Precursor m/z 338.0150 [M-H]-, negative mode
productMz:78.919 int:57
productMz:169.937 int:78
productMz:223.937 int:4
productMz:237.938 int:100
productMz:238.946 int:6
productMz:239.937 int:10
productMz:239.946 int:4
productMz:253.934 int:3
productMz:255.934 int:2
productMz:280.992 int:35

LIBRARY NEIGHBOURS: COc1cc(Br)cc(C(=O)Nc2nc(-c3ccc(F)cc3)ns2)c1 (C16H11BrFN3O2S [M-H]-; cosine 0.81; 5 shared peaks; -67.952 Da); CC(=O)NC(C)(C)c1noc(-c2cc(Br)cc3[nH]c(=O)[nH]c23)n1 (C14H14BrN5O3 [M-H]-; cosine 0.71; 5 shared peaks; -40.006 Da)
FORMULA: C13H14BrN3O3
FRAGMENTS: 78.919 Br-
DIAGNOSTIC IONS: 78.919 = bromide
SMILES: Cc1nonc1NC(=O)c1cc(Br)cc(OC(C)C)c1
INSTRUMENT: Bruker timsTOF Pro 2
COLLISION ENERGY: 40 eV
CCS: 174.9
